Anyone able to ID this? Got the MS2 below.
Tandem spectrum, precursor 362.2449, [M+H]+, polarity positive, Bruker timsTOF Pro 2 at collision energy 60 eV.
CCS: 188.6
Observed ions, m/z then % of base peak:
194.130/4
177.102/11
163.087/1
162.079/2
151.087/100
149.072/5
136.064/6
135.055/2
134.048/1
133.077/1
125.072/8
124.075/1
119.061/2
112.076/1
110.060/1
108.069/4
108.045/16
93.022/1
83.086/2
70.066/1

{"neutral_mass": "361.2365", "precursor_ion": "C20H32N3O3+", "fragments": "194.130 C10H16N3O+, 177.102 C10H13N2O+, 151.087 C8H11N2O+, 149.072 C8H9N2O+, 136.064 C7H8N2O+, 125.072 C6H9N2O+, 108.069 C6H8N2+, 108.045 C6H6NO+", "formula": "C20H31N3O3", "rdbe": "7", "groups": "amide, methoxy, pyridine, piperazine", "smiles": "CCC(OC1CCCCC1)C(=O)N1CCN(c2cc(OC)ccn2)CC1"}
